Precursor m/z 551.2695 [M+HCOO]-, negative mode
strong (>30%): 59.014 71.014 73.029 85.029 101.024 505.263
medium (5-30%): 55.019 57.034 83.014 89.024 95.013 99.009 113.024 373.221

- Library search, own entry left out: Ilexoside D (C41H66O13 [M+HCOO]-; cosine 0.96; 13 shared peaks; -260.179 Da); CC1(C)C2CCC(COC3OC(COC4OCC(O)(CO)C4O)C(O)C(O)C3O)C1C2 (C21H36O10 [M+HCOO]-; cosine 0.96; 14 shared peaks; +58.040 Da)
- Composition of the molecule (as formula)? C24H42O11
- Top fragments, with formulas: 505.263 C24H41O11-, 113.024 C5H5O3-, 101.024 C4H5O3-, 85.029 C4H5O2-, 83.014 C4H3O2-, 73.029 C3H5O2-, 71.014 C3H3O2-, 59.014 C2H3O2-
- Neutral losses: CH2O2 (formic acid from the adduct) to 505.263
- To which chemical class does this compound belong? Terpene glycosides
- What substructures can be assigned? alcohol; glycoside
- What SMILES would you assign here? CC(O)C=CC1C(C)CC(OC2OC(COC3OCC(O)(CO)C3O)C(O)C(O)C2O)CC1(C)C
- Instrument: Orbitrap ID-X
- Collision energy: stepped or merged NCE 15/20/60
